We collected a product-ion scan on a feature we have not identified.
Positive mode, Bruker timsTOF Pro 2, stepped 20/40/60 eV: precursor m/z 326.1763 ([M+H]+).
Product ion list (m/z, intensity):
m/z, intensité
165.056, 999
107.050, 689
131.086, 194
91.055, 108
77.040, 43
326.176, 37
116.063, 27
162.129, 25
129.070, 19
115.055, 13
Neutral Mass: 325.1678
Fragments: 165.056 C9H9O3+; 131.086 C10H11+; 107.050 C7H7O+; 91.055 C7H7+; 77.040 C6H5+
Diagnostic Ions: 107.050 = hydroxybenzyl, 91.055 = benzyl/tropylium, 77.040 = phenyl
Formula: C20H23NO3
Name: rac-2-(4-{[methyl({[(1R,2R)-2-phenylcyclopropyl]methyl})amino]methyl}phenoxy)acetic acid
Smiles: C(c1ccc(OCC(=O)O)cc1)N(C)CC1CC1c1ccccc1
